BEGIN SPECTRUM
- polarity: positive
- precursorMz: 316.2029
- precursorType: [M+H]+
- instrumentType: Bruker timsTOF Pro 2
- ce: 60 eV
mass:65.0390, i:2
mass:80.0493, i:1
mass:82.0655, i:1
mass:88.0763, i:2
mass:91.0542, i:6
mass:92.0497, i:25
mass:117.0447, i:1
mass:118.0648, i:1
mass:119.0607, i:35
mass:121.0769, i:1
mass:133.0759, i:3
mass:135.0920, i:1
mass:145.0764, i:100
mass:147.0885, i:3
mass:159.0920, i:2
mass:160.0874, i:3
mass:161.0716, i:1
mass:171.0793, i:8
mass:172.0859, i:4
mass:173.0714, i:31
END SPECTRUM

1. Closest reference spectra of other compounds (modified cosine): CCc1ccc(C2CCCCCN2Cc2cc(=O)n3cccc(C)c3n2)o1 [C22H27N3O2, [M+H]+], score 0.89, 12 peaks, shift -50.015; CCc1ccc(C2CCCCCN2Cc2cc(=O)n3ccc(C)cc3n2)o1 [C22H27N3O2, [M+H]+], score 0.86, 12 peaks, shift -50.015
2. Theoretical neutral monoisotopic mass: 315.1947
3. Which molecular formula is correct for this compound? C18H25N3O2
4. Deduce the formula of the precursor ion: C18H26N3O2+
5. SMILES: COCCN(Cc1cc(=O)n2cc(C)ccc2n1)C1CCCC1
6. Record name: 2-{[cyclopentyl(2-methoxyethyl)amino]methyl}-7-methyl-4H-pyrido[1,2-a]pyrimidin-4-one
